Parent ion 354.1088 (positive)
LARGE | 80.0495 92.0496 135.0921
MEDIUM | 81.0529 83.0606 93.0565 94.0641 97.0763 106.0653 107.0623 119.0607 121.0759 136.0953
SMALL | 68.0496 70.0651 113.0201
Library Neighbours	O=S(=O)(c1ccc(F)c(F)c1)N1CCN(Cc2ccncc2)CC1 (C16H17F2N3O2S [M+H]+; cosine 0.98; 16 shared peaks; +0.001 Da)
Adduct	[M+H]+
Neutral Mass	353.1010
Formula	C16H17F2N3O2S
Precursor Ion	C16H18F2N3O2S+
Name	1-(2,4-difluorobenzenesulfonyl)-4-[(pyridin-4-yl)methyl]piperazine
Smiles	O=S(=O)(c1ccc(F)cc1F)N1CCN(Cc2ccncc2)CC1
Instrument	Bruker timsTOF Pro 2
Collision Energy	60 eV
Ccs	182.5
